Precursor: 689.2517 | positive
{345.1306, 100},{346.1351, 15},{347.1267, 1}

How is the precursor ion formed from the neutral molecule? [2M+H]+. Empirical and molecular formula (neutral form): C15H24N2O3S2. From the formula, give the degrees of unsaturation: 5. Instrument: Bruker timsTOF Pro 2. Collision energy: 20 eV. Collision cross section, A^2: 247.0.
